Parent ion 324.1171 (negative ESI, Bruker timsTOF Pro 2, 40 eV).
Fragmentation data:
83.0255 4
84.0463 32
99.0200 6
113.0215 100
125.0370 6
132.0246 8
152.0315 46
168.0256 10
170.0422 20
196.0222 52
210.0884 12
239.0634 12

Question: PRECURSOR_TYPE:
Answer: [M-H]-
Question: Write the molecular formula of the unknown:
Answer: C15H17F2N3O3
Question: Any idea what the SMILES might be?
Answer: CN1CCN(C(=O)CNC(=O)c2ccc(F)c(F)c2)CCC1=O
